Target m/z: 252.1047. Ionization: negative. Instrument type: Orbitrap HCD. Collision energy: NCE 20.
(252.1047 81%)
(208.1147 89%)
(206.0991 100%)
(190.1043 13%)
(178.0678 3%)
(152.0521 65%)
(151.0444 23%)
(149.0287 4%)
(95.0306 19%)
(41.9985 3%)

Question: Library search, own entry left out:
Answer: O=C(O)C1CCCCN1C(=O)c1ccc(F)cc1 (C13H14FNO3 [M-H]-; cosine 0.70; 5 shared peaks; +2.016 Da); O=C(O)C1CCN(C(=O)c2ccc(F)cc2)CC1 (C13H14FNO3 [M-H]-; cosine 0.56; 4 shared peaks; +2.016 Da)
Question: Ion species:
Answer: [M-H]-
Question: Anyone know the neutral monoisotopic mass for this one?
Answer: 253.1114
Question: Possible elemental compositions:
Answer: C6H16FN7OS (-0.5 ppm), C13H16FNO3 (+2.2 ppm), C11H18F3NS (+3.0 ppm), C8H20ClN5S (-3.2 ppm), C9H15N7S (+4.0 ppm); 7 CHNOPSFCl formulas within 5 ppm
Question: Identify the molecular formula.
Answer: C13H16FNO3
Question: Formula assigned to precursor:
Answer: C13H15FNO3-
Question: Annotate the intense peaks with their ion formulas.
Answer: 208.1147 C12H15FNO-, 206.0991 C12H13FNO-, 152.0521 C8H7FNO-, 151.0444 C8H6FNO-, 95.0306 C6H4F-
Question: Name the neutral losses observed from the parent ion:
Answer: CO2 (carbon dioxide) to 208.1147, CH2O2 (formic acid (or H2O + CO)) to 206.0991
Question: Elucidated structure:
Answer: c1cc(C(=O)N(CC(=O)O)C(C)CC)ccc1F
